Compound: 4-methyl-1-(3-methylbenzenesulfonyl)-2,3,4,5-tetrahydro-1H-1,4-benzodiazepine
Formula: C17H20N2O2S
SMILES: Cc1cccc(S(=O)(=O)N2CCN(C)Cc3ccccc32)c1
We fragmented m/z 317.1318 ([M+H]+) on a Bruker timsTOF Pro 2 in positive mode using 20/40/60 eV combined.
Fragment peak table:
M/Z,height,label
91.055,13,C7H7+
106.066,2,C7H8N+
117.058,43,C8H7N+
118.066,99,C8H8N+
120.082,7,C8H10N+
130.066,31,C9H8N+
132.081,9,C9H10N+
133.078,8,
134.085,5,C8H10N2+
146.097,3,C10H12N+
147.093,18,C9H11N2+
161.108,22,C10H13N2+
162.116,25,C10H14N2+
317.133,100,C17H21N2O2S+
Collision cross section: 168.4
